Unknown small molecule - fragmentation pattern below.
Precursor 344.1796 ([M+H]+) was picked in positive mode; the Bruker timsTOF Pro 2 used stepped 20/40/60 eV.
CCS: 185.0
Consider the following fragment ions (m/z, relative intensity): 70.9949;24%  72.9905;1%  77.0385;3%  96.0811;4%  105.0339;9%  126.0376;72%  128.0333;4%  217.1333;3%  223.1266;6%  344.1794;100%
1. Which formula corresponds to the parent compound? C19H25N3OS
2. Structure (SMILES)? CCc1nc(CN2CCC(CNC(=O)c3ccccc3)CC2)cs1
